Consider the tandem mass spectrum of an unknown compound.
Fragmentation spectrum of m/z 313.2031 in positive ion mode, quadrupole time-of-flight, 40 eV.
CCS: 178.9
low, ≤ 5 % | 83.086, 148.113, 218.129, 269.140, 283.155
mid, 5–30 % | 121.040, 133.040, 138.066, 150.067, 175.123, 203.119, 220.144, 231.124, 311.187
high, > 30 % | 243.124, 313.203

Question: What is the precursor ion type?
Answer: [M+H]+
Question: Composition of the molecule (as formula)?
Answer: C18H24N4O
Question: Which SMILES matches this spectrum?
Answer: CC1CCCN(c2cc(C(=O)NC3CCC(C#N)C3)ccn2)C1
